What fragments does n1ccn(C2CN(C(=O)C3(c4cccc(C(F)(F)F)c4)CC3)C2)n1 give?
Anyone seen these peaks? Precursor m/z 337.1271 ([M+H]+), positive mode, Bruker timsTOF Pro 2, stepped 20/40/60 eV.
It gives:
mz,intensity
115.0549,7
116.0625,13
145.0458,15
159.0423,2
164.0436,11
165.0520,72
183.0419,4
185.0579,100
213.0526,56
268.0951,10
269.1026,2
317.1213,16
337.1276,14
Collision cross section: 174.7
